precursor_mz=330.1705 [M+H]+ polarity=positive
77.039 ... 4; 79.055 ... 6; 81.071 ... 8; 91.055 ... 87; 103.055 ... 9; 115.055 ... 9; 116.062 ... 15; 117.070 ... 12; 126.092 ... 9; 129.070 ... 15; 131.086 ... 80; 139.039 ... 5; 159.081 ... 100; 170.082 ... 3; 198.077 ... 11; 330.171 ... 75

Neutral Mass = 329.1627
Formula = C19H23NO4
Fragments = 198.077 C9H12NO4+, 159.081 C11H11O+, 131.086 C10H11+, 129.070 C10H9+, 126.092 C7H12NO+, 117.070 C9H9+, 116.062 C9H8+, 91.055 C7H7+
Diagnostic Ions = 91.055 = benzyl/tropylium
Groups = carboxylic acid; amide; benzene ring; pyrrolidine
Smiles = O=C(N1CC2COCCC2(C(=O)O)C1)C1(Cc2ccccc2)CC1
Instrument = Bruker timsTOF Pro 2
Collision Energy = stepped 20/40/60 eV
Ccs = 174.7
